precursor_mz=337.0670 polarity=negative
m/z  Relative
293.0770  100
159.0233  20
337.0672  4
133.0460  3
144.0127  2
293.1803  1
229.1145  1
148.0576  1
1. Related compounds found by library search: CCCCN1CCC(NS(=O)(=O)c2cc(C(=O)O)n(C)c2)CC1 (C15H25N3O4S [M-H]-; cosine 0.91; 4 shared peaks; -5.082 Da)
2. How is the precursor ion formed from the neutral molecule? [M-H]-
3. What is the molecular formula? C15H15FN2O4S
4. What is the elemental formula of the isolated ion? C15H14FN2O4S-
5. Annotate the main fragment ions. 293.0770 C14H14FN2O2S-; 159.0233 C5H7N2O2S-; 133.0460 C9H6F-
6. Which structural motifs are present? carboxylic acid, sulfonamide, benzene ring, aryl fluoride
7. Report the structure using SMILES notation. Cn1cc(S(=O)(=O)NC2CCc3cc(F)ccc32)cc1C(=O)O
8. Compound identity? 4-[(5-fluoro-2,3-dihydro-1H-inden-1-yl)sulfamoyl]-1-methyl-1H-pyrrole-2-carboxylic acid
9. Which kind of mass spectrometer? Bruker timsTOF Pro 2
10. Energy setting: 20 eV
11. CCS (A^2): 179.0
